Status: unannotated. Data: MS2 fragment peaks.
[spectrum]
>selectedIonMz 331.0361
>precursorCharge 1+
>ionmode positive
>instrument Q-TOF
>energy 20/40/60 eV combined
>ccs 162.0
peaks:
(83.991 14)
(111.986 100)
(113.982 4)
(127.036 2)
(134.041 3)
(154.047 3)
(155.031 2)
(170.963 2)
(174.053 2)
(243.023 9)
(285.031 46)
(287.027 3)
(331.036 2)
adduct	[M+H]+
formula	C13H9F3N2O3S
smiles	O=C(NC(C(=O)O)c1ccccc1C(F)(F)F)c1cscn1
